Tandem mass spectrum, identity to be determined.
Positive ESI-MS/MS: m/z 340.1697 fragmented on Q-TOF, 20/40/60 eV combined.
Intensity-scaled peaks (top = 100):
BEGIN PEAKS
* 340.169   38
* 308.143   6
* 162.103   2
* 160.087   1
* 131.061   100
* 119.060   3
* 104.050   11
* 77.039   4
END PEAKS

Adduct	[M+H]+
Neutral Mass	339.1617
Formula	C16H25N3O3S
Smiles	[nH]1c(CN(C)S(=O)(=O)CC(CC(C)C)OC)nc2ccccc12
